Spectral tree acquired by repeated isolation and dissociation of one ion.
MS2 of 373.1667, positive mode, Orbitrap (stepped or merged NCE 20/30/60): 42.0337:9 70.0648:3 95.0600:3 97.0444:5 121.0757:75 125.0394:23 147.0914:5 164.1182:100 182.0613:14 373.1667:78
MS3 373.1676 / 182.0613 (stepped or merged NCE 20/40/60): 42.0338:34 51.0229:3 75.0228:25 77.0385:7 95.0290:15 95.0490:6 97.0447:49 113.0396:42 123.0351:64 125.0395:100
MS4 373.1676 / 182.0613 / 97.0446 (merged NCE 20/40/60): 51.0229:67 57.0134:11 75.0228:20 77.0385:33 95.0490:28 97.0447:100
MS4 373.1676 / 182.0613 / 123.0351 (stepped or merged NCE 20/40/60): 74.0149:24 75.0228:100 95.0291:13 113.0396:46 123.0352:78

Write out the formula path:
C19H22FN4O3+, minus C10H13N3O gives C9H9FNO2+, minus C3H3NO2 gives C6H6F+
Question: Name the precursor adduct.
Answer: [M+H]+
Question: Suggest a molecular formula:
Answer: C19H21FN4O3
Question: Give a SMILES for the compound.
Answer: O=C(COc1ccc(F)cc1)NCC(=O)N1CCN(c2ccccn2)CC1
Question: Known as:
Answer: 2-(4-FLUOROPHENOXY)-N-{2-OXO-2-[4-(PYRIDIN-2-YL)PIPERAZIN-1-YL]ETHYL}ACETAMIDE
